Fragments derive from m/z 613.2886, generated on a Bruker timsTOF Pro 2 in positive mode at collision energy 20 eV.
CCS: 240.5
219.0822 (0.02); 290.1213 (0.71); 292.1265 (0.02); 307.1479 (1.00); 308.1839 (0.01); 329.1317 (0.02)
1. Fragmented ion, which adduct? [2M+H]+
2. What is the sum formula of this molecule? C16H22N2O2S
3. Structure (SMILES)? Cc1ccc(SC2CCCC2)c(C(=O)NC(C)C(N)=O)c1
